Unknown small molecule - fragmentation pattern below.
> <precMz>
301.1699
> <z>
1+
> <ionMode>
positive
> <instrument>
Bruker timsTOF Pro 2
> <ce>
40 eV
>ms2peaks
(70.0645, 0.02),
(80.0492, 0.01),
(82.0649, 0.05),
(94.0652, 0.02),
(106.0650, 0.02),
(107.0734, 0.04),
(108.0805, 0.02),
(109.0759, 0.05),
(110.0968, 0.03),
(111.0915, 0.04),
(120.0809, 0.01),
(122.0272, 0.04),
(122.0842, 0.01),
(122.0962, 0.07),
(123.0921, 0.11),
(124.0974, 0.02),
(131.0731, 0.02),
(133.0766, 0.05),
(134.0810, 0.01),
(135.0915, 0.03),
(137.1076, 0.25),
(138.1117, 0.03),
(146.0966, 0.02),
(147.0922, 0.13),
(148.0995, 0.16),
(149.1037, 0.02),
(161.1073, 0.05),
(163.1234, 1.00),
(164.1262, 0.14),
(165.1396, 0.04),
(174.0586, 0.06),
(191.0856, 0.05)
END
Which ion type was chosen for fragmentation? [M+H]+
Elemental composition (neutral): C13H24N4O2S
Proposed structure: S(N)(=O)(=O)CCCN1CCCC1c1c(C)nn(C)c1C
